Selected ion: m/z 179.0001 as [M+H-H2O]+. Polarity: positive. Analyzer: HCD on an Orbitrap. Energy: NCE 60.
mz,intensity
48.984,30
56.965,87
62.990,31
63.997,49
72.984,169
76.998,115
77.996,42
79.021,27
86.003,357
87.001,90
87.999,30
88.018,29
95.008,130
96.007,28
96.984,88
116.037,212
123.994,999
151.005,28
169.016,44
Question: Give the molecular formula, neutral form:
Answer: C8H5ClN2O2
Question: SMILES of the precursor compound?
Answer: Clc1ccc2c(C(=O)O)ncn2c1
